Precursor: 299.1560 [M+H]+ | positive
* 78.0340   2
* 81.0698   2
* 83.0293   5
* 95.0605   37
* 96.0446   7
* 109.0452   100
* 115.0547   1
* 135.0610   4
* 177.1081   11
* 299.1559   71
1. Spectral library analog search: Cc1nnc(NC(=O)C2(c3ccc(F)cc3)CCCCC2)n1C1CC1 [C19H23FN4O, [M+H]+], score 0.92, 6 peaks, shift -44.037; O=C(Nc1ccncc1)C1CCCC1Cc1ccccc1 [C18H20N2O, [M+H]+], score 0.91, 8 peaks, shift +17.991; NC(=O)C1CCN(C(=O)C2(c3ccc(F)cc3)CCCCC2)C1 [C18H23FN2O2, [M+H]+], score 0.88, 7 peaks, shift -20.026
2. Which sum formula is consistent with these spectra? C18H19FN2O
3. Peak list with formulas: 177.1081 C12H14F+, 109.0452 C7H6F+, 95.0605 C5H7N2+
4. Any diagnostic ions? 109.0452 = fluorobenzyl
5. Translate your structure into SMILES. c1cc(NC(=O)C2(c3ccc(F)cc3)CCCCC2)ccn1
6. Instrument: Bruker timsTOF Pro 2
7. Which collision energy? stepped 20/40/60 eV
8. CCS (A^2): 174.8
